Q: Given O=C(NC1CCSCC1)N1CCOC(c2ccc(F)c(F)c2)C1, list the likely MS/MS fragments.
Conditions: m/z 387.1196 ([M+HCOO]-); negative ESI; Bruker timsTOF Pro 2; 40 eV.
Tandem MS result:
113.0207 (4) = C6H3F2-
113.0240 (2)
141.0156 (15) = C7H3F2O-
155.0321 (36) = C8H5F2O-
158.0608 (79) = C10H8NO-
168.0623 (100) = C9H8F2N-
178.0664 (4)
180.0588 (2)
198.0695 (4)
198.0749 (14)
198.0795 (8)
199.0740 (3)
